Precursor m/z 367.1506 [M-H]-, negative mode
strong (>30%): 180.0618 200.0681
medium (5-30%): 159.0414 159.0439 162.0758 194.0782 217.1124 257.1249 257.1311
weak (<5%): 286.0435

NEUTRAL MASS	368.1572
FORMULA	C16H19F3N6O
SMILES	Cc1cc(C(F)(F)F)ccc1CN1CCN(C(=O)Cn2cnnn2)CC1
NAME	1-(4-{[2-methyl-4-(trifluoromethyl)phenyl]methyl}piperazin-1-yl)-2-(1H-1,2,3,4-tetrazol-1-yl)ethan-1-one
INSTRUMENT	Bruker timsTOF Pro 2
COLLISION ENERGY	40 eV
CCS	193.0
